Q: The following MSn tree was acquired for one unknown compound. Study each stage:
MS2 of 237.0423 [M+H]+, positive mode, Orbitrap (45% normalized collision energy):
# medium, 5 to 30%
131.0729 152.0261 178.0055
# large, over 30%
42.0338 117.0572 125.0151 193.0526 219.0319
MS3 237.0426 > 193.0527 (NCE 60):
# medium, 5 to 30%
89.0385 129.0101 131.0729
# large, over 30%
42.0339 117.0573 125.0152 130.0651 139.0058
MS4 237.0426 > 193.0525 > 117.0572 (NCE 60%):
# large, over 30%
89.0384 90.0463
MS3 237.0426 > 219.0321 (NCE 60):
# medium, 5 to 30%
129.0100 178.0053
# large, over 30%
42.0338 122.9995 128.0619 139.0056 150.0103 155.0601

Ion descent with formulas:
C11H10ClN2O2+ -(CO2)-> C10H10ClN2+
C11H10ClN2O2+ -(H2O)-> C11H8ClN2O+
{"formula": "C11H9ClN2O2", "smiles": "Cc1nn(-c2ccc(Cl)cc2)cc1C(=O)O"}
